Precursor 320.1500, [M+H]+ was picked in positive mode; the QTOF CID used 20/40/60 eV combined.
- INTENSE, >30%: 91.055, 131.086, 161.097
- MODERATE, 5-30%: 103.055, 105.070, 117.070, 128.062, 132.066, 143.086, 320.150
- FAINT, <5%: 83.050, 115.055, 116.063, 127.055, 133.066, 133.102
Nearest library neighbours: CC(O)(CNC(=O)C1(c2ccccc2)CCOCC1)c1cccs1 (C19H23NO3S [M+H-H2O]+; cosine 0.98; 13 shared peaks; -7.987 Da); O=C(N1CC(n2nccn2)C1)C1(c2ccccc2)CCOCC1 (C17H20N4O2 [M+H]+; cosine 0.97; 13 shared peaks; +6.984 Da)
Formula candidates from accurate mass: C12H24F3NO3S (-0.6 ppm), C13H17F4N5 (+2.2 ppm), C17H21NO5 (+2.4 ppm), C15H23F2NO2S (+3.0 ppm), C11H23F2NO7 (-4.8 ppm); 32 CHNOPSFCl formulas within 10 ppm
Predicted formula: C17H21NO5
Translate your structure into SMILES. O=C(O)C1CN(C(=O)C2(c3ccccc3)CCOCC2)CCO1
Molecule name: 4-(4-phenyloxane-4-carbonyl)morpholine-2-carboxylic acid
